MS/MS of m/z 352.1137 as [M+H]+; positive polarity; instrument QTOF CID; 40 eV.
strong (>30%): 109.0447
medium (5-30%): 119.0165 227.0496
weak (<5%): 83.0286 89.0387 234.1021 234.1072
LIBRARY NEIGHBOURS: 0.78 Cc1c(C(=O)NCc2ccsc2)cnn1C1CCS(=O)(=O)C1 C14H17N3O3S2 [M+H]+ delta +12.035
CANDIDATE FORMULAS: C13H25ClF3NS2 (-1.4 ppm), C16H18FN3O3S (+3.2 ppm), C19H14F5N (+5.1 ppm), C15H18ClN5O3 (-9.7 ppm); 93 CHNOPSFCl formulas within 10 ppm
FORMULA: C16H18FN3O3S
RDBE: 9
GROUPS: amide; sulfone; benzene ring; pyrazole; aryl fluoride
SMILES: Cc1c(C(=O)NCc2ccc(F)cc2)cnn1C1CCS(=O)(=O)C1
NAME: 1-(1,1-dioxo-1lambda6-thiolan-3-yl)-N-[(4-fluorophenyl)methyl]-5-methyl-1H-pyrazole-4-carboxamide
